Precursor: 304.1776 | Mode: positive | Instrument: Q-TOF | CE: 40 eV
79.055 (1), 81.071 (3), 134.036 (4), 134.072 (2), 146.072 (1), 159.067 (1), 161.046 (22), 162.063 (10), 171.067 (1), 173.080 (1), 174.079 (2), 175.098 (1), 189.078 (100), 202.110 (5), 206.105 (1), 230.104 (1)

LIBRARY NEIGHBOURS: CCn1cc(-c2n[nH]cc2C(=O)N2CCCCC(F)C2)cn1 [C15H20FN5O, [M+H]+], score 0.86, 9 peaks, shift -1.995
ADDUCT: [M+H]+
FORMULA: C15H21N5O2
FRAGMENTS: 202.110 C10H12N5+, 189.078 C9H9N4O+, 161.046 C7H5N4O+, 134.036 C6H4N3O+, 81.071 C6H9+
SMILES: CCn1cc(-c2n[nH]cc2C(=O)NC2COC(C)(C)C2)cn1
NAME: N-(5,5-dimethyloxolan-3-yl)-1'-ethyl-1H,1'H-[3,4'-bipyrazole]-4-carboxamide
